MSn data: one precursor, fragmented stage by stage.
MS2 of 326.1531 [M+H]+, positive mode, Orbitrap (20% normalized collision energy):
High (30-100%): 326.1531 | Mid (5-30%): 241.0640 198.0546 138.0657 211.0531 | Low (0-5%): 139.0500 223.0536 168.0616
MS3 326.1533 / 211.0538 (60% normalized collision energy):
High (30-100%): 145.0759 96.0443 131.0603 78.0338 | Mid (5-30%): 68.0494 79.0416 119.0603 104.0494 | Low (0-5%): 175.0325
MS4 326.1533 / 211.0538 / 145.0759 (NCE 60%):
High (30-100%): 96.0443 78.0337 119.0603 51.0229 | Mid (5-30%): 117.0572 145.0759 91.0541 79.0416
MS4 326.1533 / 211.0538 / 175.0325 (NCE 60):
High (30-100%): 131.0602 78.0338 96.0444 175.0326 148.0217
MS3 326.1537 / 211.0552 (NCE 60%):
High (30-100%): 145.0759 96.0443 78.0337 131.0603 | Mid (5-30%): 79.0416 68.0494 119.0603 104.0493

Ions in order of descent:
C15H24N3O3S+, minus C6H13NO gives C9H11N2O2S+, minus H2O2S gives C9H9N2+
C15H24N3O3S+, minus C6H13NO gives C9H11N2O2S+, minus H4O2 gives C9H7N2S+
Formula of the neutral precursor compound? C15H23N3O3S
Structure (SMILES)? O=S(=O)(c1cccnc1N1CCC(CO)C1)N1CCCCC1
